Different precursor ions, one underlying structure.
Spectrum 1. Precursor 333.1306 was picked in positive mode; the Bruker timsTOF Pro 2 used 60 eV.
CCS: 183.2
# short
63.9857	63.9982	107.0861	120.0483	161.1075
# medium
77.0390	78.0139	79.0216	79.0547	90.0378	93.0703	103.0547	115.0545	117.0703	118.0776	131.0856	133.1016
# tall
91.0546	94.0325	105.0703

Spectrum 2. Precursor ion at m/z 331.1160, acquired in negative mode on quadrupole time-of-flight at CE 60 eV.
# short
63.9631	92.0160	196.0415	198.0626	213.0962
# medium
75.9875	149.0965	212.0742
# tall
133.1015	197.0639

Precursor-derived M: 332.1233 from 333.1306 as [M+H]+; 332.1233 from 331.1160 as [M-H]-.
Formula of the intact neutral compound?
C14H24N2O3S2
Annotate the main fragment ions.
from the [M-H]- precursor, 212.0742 C10H14NO2S-, 197.0639 C10H13O2S-, 133.1015 C10H13-, 75.9875 CH2NOS-
SMILES:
O=S(=O)(NCCN=S(C)(C)=O)c1ccc(C(C)(C)C)cc1
